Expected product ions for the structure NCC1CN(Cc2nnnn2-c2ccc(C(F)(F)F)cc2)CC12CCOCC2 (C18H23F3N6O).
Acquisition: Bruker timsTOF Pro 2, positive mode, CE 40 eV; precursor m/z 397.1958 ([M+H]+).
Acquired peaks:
**intense, over 30%** 183.150 [C10H19N2O+] 154.123 [C9H16NO+] 140.108 [C8H14NO+] 123.081 [C8H11O+]
**moderate, 5 to 30%** 166.124 [C10H16NO+] 122.097 152.108 [C9H14NO+] 126.092 [C7H12NO+] 96.082 [C6H10N+] 95.086 [C7H11+]
**faint, up to 5%** 105.071 93.071 110.097 [C7H12N+] 134.098 79.055 108.081 [C7H10N+] 94.066
